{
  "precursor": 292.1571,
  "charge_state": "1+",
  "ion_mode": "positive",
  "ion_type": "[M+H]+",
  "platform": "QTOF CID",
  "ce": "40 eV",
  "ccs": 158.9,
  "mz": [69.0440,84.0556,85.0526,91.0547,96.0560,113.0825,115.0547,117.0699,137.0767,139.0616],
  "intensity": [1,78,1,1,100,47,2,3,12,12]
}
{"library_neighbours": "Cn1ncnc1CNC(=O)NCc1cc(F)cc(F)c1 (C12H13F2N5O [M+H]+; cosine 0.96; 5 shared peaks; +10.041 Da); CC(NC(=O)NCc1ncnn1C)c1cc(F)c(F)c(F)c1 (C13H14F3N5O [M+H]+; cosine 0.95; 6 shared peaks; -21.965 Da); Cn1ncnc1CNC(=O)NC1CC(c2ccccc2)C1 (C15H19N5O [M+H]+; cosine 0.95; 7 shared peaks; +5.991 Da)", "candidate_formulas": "C14H18FN5O (+1.0 ppm), C16H22ClN3 (-1.4 ppm), C13H22FNO5 (+5.6 ppm), C15H27Cl2N (-7.7 ppm); 16 CHNOPSFCl formulas within 10 ppm", "formula": "C14H18FN5O", "smiles": "Cc1cc(F)ccc1CCNC(=O)NCc1ncnn1C"}
